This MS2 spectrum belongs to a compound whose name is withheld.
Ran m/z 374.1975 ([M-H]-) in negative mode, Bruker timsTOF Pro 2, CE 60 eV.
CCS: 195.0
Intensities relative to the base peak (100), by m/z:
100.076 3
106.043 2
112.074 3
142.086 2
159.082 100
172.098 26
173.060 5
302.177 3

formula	C21H29NO5
smiles	O=C(CC1CCCc2cc(OC)ccc21)N(CCC(=O)O)C1CCOCC1
name	3-[2-(6-methoxy-1,2,3,4-tetrahydronaphthalen-1-yl)-N-(oxan-4-yl)acetamido]propanoic acid
